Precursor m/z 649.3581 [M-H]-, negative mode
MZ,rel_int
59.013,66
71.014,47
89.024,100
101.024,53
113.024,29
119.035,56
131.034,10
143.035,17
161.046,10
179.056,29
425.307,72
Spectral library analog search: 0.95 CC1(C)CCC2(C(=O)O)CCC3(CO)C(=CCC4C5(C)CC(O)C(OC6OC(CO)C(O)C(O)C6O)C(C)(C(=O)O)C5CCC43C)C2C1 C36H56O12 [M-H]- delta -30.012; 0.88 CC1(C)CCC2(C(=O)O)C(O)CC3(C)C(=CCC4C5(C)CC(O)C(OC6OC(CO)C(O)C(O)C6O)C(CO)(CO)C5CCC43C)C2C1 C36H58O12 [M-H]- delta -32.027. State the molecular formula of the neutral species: C35H54O11. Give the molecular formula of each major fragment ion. 425.307 C28H41O3-, 119.035 C4H7O4-, 101.024 C4H5O3-, 89.024 C3H5O3-, 59.013 C2H3O2-. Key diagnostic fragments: 113.024 = hexuronic-acid or hexose ring fragment; 59.013 = acetate or sugar cross-ring ion. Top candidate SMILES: C1(O)CC2(C)C3CCC4=C(CCC5(C(=O)O)CCC(C)(C)CC45)C3(C)CCC2C(C)(C(=O)O)C1OC1OC(CO)C(O)C(O)C1O. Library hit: Fallaxsaponin A. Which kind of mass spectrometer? Orbitrap ID-X. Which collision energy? NCE 30%.
